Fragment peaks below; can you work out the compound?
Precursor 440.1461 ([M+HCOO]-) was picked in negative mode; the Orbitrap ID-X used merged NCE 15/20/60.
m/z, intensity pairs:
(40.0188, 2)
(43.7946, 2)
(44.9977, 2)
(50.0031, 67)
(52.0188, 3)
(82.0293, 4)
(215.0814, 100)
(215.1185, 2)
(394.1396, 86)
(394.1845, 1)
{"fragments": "394.1396 C21H20N3O5-", "neutral_losses": "CH2O2 (formic acid from the adduct) to 394.1396", "formula": "C21H21N3O5", "groups": "amide, methoxy, benzene ring", "smiles": "c1cc(-n2nc(C(=O)Nc3cc(OC)cc(OC)c3)c(OC)cc2=O)ccc1C"}
